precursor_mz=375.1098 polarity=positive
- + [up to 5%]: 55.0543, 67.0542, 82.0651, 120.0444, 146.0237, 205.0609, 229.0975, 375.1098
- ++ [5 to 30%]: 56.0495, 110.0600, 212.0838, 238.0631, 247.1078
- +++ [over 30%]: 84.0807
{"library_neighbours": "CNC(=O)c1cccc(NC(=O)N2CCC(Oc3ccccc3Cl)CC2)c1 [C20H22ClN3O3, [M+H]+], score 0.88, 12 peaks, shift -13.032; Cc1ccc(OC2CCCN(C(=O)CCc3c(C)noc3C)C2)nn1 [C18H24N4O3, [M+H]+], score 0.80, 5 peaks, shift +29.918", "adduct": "[M+H]+", "formula": "C19H19ClN2O4", "diagnostic_ions": "84.0807 = tetrahydropyridinium (piperidine type)", "smiles": "O=C(O)c1cccc(NC(=O)N2CCC(Oc3ccccc3Cl)CC2)c1", "instrument": "Orbitrap ID-X", "collision_energy": "NCE 30"}
